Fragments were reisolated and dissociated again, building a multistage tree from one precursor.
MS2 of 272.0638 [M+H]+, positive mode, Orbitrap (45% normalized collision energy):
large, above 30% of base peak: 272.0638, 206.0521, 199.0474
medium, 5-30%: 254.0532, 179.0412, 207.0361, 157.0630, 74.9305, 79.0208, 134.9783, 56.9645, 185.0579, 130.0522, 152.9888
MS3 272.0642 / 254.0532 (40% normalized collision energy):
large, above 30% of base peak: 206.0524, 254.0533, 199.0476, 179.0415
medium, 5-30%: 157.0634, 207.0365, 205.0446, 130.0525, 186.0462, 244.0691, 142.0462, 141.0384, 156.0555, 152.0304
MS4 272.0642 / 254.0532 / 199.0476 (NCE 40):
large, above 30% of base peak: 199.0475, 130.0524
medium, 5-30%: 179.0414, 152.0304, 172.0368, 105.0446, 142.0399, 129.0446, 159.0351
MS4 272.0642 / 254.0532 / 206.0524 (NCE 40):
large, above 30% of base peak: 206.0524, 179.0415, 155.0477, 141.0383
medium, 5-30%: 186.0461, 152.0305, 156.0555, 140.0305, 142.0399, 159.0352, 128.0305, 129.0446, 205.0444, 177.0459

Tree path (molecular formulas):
C11H9F3N3O2+, minus H2O gives C11H7F3N3O+, minus C2HNO gives C9H6F3N2+
C11H9F3N3O2+, minus H2O gives C11H7F3N3O+, minus CHFO gives C10H6F2N3+
FORMULA	C11H8F3N3O2
SMILES	O=C(O)c1cnn2c(C(F)(F)F)cc(C3CC3)nc12
